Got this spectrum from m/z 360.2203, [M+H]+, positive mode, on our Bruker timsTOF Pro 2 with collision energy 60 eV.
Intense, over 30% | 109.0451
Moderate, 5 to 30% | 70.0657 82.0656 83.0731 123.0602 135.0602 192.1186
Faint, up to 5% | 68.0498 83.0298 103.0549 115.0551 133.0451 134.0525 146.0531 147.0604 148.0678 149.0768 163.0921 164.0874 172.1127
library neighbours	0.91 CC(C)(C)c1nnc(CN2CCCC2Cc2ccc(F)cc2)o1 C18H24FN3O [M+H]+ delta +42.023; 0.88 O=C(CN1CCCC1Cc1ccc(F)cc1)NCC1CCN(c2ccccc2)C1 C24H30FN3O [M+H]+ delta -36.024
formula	C19H26FN5O
fragments	192.1186 C12H15FN+; 149.0768 C10H10F+; 135.0602 C9H8F+; 123.0602 C8H8F+; 109.0451 C7H6F+; 83.0731 C5H9N+; 82.0656 C5H8N+; 70.0657 C4H8N+
smiles	Fc1cccc(CC2CCCN2Cc2nnnn2CC2CCOCC2)c1
name	5-({2-[(3-fluorophenyl)methyl]pyrrolidin-1-yl}methyl)-1-[(oxan-4-yl)methyl]-1H-1,2,3,4-tetrazole
